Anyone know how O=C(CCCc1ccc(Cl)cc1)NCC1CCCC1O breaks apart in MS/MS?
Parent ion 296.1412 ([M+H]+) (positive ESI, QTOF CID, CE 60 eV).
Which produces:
# S, >30%
125.016 [C7H6Cl+]
# M, 5-30%
79.055 [C6H7+], 81.071 [C6H9+], 89.039 [C7H5+], 127.055 [C10H7+], 128.062 [C10H8+]
# W, <5%
77.039 [C6H5+], 98.097 [C6H12N+], 99.000, 103.055 [C8H7+], 115.055 [C9H7+], 116.062 [C9H8+]
